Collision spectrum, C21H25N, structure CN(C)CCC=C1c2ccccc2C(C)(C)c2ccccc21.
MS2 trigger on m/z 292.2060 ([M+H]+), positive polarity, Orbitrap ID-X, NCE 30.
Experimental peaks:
58.0652	11	C3H8N+
72.0808	3	C4H10N+
84.0808	31	C5H10N+
91.0543	13
105.0700	11	C8H9+
117.0700	6	C9H9+
119.0857	3	C9H11+
131.0856	3	C10H11+
176.1437	22	C12H18N+
205.1017	7	C16H13+
206.1094	7	C16H14+
207.1174	4	C16H15+
217.1019	3	C17H13+
232.1251	38	C18H16+
247.1485	100	C19H19+
292.2066	41	C21H26N+
